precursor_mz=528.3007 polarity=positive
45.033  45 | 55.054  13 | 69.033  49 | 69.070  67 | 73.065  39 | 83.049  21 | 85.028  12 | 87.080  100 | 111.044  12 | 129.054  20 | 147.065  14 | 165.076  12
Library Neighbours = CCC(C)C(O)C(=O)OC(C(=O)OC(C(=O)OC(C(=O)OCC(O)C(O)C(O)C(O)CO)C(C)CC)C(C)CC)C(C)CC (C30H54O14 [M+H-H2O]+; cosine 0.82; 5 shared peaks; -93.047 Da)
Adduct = [M+NH4]+
Formula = C23H42O12
Fragments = 87.080 C5H11O+; 69.070 C5H9+; 69.033 C4H5O+
Rdbe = 3
Class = Organic acids and derivatives > Peptidomimetics > Depsipeptides
Smiles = OC(C(O)CO)C(O)C(O)COC(=O)C(OC(=O)C(OC(=O)C(O)C(C)CC)C(C)C)C(C)CC
Instrument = Orbitrap ID-X
Collision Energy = NCE 60%
